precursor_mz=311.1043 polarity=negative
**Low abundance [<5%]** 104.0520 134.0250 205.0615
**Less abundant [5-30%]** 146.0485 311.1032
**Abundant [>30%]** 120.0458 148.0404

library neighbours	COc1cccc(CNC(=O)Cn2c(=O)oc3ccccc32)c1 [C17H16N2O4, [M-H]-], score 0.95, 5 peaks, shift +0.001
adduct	[M-H]-
formula	C17H16N2O4
fragments	148.0404 C8H6NO2-, 146.0485 C8H6N2O-, 120.0458 C7H6NO-
smiles	c1(OC)ccccc1CNC(=O)Cn1c(=O)oc2ccccc21
instrument	Bruker timsTOF Pro 2
collision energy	20 eV
ccs	172.9
